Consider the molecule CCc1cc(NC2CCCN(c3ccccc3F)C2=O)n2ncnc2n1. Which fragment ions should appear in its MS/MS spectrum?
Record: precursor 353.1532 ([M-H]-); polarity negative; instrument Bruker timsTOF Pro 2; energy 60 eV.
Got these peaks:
200.094/0.39 175.099/0.13 162.078/0.26
147.068/0.43 132.043/0.10 110.040/1.00
90.034/0.24 83.035/0.17
